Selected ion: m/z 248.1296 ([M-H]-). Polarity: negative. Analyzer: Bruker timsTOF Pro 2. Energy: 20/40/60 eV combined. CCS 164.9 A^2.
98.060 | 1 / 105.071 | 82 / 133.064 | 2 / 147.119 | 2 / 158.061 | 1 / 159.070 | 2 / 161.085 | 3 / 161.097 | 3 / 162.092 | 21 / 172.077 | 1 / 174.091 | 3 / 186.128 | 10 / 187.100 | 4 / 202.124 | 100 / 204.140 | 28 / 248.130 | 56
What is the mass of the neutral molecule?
249.1365
Which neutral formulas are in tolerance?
C14H19NO3 (+1.5 ppm), C8H20N5O2P (+5.7 ppm), C7H16FN7O2 (+7.7 ppm); 8 CHNOPSFCl formulas within 10 ppm
Which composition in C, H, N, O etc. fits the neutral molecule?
C14H19NO3
Exercise: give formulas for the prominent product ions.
204.140 C13H18NO-, 202.124 C13H16NO-, 186.128 C13H16N-, 162.092 C10H12NO-, 105.071 C8H9-
List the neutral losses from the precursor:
CO2 (carbon dioxide) to 204.140, CH2O2 (formic acid (or H2O + CO)) to 202.124
Molecular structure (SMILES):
CCc1ccc(C(=O)N(C)C(CC)C(=O)O)cc1
